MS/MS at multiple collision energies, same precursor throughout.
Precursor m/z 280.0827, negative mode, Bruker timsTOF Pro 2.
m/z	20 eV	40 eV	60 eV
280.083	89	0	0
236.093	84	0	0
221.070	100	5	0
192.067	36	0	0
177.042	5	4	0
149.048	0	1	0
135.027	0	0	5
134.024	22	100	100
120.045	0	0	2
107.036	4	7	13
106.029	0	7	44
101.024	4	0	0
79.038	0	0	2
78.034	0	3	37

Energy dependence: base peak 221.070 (C11H11NO4-) at low CE -> 134.024 (C7H4NO2-) at high CE.
Question: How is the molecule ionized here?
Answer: [M-H]-
Question: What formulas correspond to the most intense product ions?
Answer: 236.093 C12H14NO4-, 221.070 C11H11NO4-, 192.067 C10H10NO3-, 134.024 C7H4NO2-, 106.029 C6H4NO-, 78.034 C5H4N-
Question: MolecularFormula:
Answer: C13H15NO6
Question: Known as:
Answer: 2-(1,4-dioxane-2-amido)-5-methoxybenzoic acid
Question: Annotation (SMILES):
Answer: COc1ccc(NC(=O)C2COCCO2)c(C(=O)O)c1
